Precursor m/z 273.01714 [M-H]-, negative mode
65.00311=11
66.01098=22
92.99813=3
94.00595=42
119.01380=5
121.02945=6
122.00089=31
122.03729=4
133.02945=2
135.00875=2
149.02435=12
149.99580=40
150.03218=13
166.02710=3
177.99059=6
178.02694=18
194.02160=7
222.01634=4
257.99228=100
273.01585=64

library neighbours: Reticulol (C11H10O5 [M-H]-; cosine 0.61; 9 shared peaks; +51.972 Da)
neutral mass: 274.0244
formula: C11H11ClO6
precursor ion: C11H10ClO6-
class: Benzoic acids and derivatives
smiles: C1(C)OC(=O)c2c(O)c(OC)c(O)c(Cl)c2C1O
instrument: Orbitrap ID-X, MSn scans merged into one pseudo-MS2
collision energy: merged NCE 20/30/40/60
